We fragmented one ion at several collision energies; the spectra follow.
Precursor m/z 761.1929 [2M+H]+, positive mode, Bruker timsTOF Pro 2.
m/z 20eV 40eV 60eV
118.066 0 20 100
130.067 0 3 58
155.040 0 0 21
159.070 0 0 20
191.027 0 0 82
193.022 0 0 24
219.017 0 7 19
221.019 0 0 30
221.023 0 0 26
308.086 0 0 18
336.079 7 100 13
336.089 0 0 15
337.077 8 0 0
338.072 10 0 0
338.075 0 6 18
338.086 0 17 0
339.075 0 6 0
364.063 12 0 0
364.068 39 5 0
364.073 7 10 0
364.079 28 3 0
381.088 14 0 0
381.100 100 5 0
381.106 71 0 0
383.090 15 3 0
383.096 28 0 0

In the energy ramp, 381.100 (C21H18ClN2O3+) starts as the base peak and 118.066 (C8H8N+) ends as it.
1. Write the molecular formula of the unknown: C21H17ClN2O3
2. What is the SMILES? NC(=O)C1Cc2ccccc2N1C(=O)COc1ccc(Cl)c2ccccc12
